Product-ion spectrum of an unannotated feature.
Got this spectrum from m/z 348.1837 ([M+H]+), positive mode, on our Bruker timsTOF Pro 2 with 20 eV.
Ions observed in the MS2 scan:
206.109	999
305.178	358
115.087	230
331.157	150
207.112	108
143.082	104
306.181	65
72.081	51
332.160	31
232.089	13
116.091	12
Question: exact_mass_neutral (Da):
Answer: 347.1758
Question: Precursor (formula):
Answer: C17H23FN5O2+
Question: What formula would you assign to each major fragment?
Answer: 305.178 C16H22FN4O+, 206.109 C11H13FN3+, 115.087 C5H11N2O+
Question: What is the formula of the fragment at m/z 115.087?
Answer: C5H11N2O+
Question: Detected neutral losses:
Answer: CHNO (isocyanic acid) to 305.178
Question: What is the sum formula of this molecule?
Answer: C17H22FN5O2
Question: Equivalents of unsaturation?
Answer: 9
Question: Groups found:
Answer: amide, aniline nitrogen, nitrile, urea, benzene ring, piperazine, aryl fluoride
Question: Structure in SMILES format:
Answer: CCCC(NC(N)=O)C(=O)N1CCN(c2cccc(F)c2C#N)CC1
